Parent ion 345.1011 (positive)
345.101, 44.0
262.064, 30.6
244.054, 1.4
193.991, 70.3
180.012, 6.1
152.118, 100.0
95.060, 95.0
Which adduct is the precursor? [M+H]+
What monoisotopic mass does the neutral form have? 344.0943
Which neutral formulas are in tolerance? C16H16N4O3S (-1.4 ppm), C8H18ClFN8O2S (-2.3 ppm), C16H14ClFN6 (-4.1 ppm); 45 CHNOPSFCl formulas within 5 ppm
What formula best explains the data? C16H16N4O3S
What's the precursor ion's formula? C16H17N4O3S+
Top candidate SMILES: Cn1nccc1CN(C(=O)c1cc2scc(C(=O)O)c2[nH]1)C1CC1
MS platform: Orbitrap ID-X
Energy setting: NCE 20%
